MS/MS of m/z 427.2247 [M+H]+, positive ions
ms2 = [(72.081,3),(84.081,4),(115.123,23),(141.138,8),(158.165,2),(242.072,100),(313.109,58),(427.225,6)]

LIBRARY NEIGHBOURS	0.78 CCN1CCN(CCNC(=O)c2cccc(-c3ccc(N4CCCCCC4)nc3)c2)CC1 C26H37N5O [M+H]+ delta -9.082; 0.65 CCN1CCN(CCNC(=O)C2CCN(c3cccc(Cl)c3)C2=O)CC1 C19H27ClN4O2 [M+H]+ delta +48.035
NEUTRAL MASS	426.2180
CANDIDATE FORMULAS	C22H35FN2OS2 (-0.1 ppm), C20H37F2O3PS (+1.2 ppm), C22H27FN6O2 (-1.2 ppm), C15H32F5N4O2P (-2.1 ppm), C24H36ClFOS (+3.5 ppm); 56 CHNOPSFCl formulas within 5 ppm
FORMULA	C22H27FN6O2
SMILES	CCN1CCN(CCNC(=O)Cn2c(=O)n(-c3ccc(F)cc3)c3ncccc32)CC1
NAME	N-[2-(4-ETHYLPIPERAZIN-1-YL)ETHYL]-2-[3-(4-FLUOROPHENYL)-2-OXO-1H,2H,3H-IMIDAZO[4,5-B]PYRIDIN-1-YL]ACETAMIDE
INSTRUMENT	Orbitrap ID-X
COLLISION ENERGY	45% (normalized)
